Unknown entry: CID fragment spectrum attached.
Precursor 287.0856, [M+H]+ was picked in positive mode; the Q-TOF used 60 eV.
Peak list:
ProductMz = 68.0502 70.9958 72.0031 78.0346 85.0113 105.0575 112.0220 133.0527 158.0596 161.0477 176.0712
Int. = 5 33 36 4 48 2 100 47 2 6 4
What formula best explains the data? C15H14N2O2S. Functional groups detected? methoxy; benzene ring; pyridine; thiazole. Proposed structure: COc1ccc2c(OCc3ncc(C)s3)ccnc2c1. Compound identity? 7-methoxy-4-[(5-methyl-1,3-thiazol-2-yl)methoxy]quinoline.
